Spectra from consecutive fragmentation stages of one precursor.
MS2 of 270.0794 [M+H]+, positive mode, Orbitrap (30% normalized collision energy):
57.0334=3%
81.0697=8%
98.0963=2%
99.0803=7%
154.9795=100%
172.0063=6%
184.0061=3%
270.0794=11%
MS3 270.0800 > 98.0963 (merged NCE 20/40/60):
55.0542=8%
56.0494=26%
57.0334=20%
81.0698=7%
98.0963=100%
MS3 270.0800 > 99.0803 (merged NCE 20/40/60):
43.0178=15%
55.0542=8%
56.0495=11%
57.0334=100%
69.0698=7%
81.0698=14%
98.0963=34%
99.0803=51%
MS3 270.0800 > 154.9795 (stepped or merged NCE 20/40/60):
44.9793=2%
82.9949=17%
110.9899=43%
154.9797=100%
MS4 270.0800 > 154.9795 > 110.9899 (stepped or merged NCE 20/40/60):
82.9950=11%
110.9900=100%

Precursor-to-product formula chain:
C12H16NO4S+ -(C6H4O4S)-> C6H12N+
C12H16NO4S+ -(C6H5NO3S)-> C6H11O+
C12H16NO4S+ -(C6H13NO)-> C6H3O3S+ -(CO2)-> C5H3OS+
1. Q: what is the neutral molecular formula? C12H15NO4S
2. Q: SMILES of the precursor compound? O=C(O)c1ccc(C(=O)NCC2CCCOC2)s1
